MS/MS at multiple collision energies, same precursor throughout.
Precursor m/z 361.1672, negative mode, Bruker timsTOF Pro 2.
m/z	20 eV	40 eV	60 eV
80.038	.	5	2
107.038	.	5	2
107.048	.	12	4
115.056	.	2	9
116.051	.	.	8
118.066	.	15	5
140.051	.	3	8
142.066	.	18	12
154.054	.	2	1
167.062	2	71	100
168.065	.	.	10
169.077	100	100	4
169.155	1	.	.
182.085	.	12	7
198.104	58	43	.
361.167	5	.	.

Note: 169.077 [C11H9N2-] is the top peak at low CE, replaced by 167.062 [C11H7N2-] once the energy is high.
- Note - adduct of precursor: [M-H]-
- For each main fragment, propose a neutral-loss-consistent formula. 198.104 C12H12N3-; 182.085 C12H10N2-; 169.077 C11H9N2-; 167.062 C11H7N2-; 142.066 C10H8N-; 118.066 C8H8N-; 107.048 C7H7O-
- Top-ranked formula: C21H22N4O2
- Best-matching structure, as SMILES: CCOc1ccc(NC(=O)N2CCc3[nH]cnc3C2c2ccccc2)cc1
